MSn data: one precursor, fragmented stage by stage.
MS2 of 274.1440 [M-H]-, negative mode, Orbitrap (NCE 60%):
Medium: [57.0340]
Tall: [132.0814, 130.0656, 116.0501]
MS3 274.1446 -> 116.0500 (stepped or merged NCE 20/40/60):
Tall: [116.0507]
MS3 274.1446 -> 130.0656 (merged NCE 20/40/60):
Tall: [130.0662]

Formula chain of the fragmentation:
C16H20NO3- -(C8H14O3)-> C8H6N-
C16H20NO3- -(C7H12O3)-> C9H8N-
1. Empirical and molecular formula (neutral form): C16H21NO3
2. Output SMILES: N1(C(=O)CC(C)(C)C)CC(CC(=O)O)c2ccccc21
